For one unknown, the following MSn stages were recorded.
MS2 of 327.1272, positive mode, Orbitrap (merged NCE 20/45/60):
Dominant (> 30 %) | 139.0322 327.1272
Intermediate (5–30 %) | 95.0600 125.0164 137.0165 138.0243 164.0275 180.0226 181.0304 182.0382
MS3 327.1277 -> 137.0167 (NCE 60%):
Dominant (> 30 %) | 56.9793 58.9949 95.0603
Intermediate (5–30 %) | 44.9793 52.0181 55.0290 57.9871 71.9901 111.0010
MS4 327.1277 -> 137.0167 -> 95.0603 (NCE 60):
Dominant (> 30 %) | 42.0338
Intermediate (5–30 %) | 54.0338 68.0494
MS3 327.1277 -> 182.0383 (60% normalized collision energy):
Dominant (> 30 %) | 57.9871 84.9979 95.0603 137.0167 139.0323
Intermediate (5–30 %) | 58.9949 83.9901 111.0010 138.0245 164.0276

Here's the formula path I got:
C17H19N4OS+ -(C11H14N2O)-> C6H5N2S+
C17H19N4OS+ -(C10H11N)-> C7H8N3OS+
Adduct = [M+H]+
Formula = C17H18N4OS
Smiles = CC(C)c1ccc(C=NNC(=O)c2c(C)nc3sccn23)cc1
